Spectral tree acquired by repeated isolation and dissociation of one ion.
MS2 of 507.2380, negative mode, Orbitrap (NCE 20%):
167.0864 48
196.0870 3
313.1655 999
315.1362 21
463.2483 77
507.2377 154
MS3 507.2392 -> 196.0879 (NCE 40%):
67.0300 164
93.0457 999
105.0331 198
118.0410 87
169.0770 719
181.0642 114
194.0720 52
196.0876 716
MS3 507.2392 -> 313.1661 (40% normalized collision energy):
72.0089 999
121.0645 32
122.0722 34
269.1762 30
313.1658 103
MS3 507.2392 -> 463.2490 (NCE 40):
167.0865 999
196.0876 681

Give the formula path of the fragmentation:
C31H31N4O3- -(C19H21NO3)-> C12H10N3-
C31H31N4O3- -(C14H10O)-> C17H21N4O2-
C31H31N4O3- -(CO2)-> C30H31N4O-
- In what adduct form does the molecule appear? [M-H]-
- Elemental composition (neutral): C31H32N4O3
- Assign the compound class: Benzene and substituted derivatives / Diphenylmethanes
- Identify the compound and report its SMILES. Cc1cc(Cn2cnc3c2CC(C(=O)O)N(C(=O)C(c2ccccc2)c2ccccc2)C3)ccc1N(C)C
